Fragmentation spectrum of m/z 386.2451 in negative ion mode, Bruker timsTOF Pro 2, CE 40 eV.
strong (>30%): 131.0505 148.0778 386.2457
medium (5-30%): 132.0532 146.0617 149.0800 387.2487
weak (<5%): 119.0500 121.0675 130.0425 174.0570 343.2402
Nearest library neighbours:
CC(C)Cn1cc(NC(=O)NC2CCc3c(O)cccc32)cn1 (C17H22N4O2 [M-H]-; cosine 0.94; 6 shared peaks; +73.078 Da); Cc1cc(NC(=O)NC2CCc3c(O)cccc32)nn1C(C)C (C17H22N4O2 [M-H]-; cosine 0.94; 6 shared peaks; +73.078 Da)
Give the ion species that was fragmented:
[M-H]-
Formula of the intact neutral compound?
C22H33N3O3
Give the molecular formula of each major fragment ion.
148.0778 C9H10NO-, 146.0617 C9H8NO-, 131.0505 C9H7O-
Functional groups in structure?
phenol; tertiary amine; urea; benzene ring; morpholine
SMILES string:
O=C(NCC1(CN2CCOCC2)CCCCC1)NC1CCc2c(O)cccc21
